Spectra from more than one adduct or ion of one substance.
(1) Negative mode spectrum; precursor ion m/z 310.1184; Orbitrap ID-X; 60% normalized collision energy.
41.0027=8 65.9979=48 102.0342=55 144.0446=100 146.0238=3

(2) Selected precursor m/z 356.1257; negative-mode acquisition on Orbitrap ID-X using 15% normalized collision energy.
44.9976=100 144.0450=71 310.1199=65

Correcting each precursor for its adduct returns 311.1257 from 310.1184 as [M-H]-, 311.1275 from 356.1257 as [M+HCOO]-.
Formula	C17H17N3O3
Fragments	from the [M-H]- precursor, 144.0446 C9H6NO-; 65.9979 C3NO-; 41.0027 C2HO-
Smiles	Cc1noc(C)c1CC(=O)NCc1cc(-c2ccccc2)on1
